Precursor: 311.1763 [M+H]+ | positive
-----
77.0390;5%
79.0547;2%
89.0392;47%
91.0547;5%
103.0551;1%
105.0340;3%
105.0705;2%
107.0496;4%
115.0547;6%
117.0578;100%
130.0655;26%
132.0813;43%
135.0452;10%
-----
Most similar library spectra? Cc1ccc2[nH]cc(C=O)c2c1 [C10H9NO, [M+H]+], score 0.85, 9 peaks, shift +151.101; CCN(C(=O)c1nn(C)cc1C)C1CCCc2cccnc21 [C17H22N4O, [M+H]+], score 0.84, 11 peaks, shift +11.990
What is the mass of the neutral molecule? 310.1681
Which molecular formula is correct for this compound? C19H22N2O2
Can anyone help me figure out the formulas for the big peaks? 132.0813 C9H10N+, 117.0578 C8H7N+, 89.0392 C7H5+
Molecular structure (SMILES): CCN(C(=O)c1cccc(CO)c1)C1CCCc2cccnc21
Q: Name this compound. N-ethyl-3-(hydroxymethyl)-N-(5,6,7,8-tetrahydroquinolin-8-yl)benzamide
Instrument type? Bruker timsTOF Pro 2
Which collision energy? 60 eV
Collision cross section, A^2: 176.3
